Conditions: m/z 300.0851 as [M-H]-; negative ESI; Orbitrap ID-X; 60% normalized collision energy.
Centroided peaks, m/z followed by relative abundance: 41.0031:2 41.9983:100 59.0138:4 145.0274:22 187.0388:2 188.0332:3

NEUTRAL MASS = 301.0926
FORMULA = C14H14F3NO3
FRAGMENTS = 145.0274 C7H4F3-; 59.0138 C2H3O2-; 41.9983 CNO-
SMILES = O=C(O)CC1(NC(=O)c2cccc(C(F)(F)F)c2)CCC1
